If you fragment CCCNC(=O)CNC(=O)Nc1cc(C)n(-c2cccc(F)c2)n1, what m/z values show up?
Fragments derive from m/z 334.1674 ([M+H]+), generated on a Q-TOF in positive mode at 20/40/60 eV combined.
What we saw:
**High (above 30% of base peak)** 218.073 [C11H9FN3O+]
**Mid (5-30%)** 117.103 [C5H13N2O+],135.048,148.057,149.053
**Low (below 5%)** 77.039 [C6H5+],105.034,150.072,151.068,161.083,175.067 [C10H8FN2+],275.094 [C13H12FN4O2+]
Collision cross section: 187.4
